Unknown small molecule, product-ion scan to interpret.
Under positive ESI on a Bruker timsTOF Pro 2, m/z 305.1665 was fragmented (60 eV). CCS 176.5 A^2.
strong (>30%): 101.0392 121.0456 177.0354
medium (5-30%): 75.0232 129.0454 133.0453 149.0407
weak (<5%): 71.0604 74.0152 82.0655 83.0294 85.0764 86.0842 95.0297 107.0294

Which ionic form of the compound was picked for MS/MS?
[M+H]+
So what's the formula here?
C17H21FN2O2
Write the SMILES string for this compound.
c1ccc2c(C)c(C(=O)N3CC(C)C(N(C)C)C3)oc2c1F
